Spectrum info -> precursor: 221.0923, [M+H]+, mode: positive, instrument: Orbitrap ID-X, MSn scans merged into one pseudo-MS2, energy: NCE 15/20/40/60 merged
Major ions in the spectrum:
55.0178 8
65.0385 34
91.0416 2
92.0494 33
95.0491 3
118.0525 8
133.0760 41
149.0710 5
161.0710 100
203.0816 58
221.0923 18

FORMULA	C11H12N2O3
SMILES	Cn1c(=O)n(CCC(=O)O)c2ccccc21
